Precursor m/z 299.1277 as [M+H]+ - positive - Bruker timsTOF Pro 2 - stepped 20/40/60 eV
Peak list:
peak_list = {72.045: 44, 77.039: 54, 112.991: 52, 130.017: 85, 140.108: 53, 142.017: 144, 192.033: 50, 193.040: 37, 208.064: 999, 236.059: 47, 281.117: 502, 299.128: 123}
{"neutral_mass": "298.1197", "precursor_ion": "C13H20ClN4O2+", "formula": "C13H19ClN4O2", "name": "2-[1-(5-chloropyrimidin-2-yl)-3-hydroxypiperidin-3-yl]-N,N-dimethylacetamide", "smiles": "CN(C)C(=O)CC1(O)CCCN(c2ncc(Cl)cn2)C1"}
